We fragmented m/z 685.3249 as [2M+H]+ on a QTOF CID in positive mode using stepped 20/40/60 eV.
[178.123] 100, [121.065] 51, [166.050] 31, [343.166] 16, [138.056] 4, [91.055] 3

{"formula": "C19H22N2O4", "precursor_ion": "C38H45N4O8+", "diagnostic_ions": "91.055 = benzyl/tropylium", "rdbe": "10", "name": "N-cyclopropyl-2-(4-hydroxy-6-methyl-2-oxo-1,2-dihydropyridin-1-yl)-N-[(2-methoxyphenyl)methyl]acetamide", "smiles": "COc1ccccc1CN(C(=O)Cn1c(C)cc(O)cc1=O)C1CC1"}
